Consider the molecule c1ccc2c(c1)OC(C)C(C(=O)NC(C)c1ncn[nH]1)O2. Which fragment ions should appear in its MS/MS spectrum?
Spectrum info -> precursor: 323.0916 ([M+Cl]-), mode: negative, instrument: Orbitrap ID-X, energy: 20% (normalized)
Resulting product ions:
'111.067' '5' / '175.039' '5' / '179.093' '4' / '192.066' '11' / '287.114' '100'
